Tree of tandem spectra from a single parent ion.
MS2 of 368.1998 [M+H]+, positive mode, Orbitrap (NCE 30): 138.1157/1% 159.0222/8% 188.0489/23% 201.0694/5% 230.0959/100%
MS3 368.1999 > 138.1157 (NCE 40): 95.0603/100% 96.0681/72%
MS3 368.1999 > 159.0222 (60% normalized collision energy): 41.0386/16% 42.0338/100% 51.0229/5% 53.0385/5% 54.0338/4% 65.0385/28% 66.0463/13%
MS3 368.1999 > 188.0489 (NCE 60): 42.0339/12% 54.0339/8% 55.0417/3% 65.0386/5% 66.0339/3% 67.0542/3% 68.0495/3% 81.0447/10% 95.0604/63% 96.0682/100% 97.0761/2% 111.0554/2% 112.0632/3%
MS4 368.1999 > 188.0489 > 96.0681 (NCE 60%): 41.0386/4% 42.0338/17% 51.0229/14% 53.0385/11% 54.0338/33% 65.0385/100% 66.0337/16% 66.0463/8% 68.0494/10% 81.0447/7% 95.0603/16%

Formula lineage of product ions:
C18H30N3O3S+ -(C10H16NO3S)-> C8H14N2+
C18H30N3O3S+ -(C13H23NO)-> C5H7N2O2S+
C18H30N3O3S+ -(C12H20O)-> C6H10N3O2S+ -(CH2NO2S)-> C5H8N2+
Q: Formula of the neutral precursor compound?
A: C18H29N3O3S
Q: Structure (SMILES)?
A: Cc1nn(C(C)C)c(C)c1S(=O)(=O)N1CC2(CCOCC2)C1C1CC1
